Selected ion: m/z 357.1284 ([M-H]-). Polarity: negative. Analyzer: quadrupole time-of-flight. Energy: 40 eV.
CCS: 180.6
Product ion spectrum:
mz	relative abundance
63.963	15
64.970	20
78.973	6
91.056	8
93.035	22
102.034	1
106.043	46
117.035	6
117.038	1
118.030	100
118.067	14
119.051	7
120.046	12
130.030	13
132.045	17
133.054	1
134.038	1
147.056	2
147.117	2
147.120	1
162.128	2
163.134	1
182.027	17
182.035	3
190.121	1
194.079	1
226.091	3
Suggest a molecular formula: C19H22N2O3S. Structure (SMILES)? Cc1ccccc1C(NS(=O)(=O)Cc1noc2ccccc12)C(C)C.
